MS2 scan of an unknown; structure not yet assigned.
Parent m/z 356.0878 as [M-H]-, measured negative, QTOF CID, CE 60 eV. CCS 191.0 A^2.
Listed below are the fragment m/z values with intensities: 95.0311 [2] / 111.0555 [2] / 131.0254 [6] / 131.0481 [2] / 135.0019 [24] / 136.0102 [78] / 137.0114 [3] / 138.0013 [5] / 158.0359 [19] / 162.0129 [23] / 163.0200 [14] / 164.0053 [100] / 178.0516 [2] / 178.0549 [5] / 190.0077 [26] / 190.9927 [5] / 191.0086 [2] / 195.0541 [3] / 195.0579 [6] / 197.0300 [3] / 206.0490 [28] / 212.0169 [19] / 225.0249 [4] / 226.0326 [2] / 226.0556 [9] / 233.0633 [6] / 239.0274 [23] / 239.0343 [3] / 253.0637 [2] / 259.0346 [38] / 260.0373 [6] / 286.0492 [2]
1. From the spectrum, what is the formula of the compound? C18H16FN3O2S
2. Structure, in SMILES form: CCCC(=O)Nc1nc2ccc(NC(=O)c3ccccc3F)cc2s1
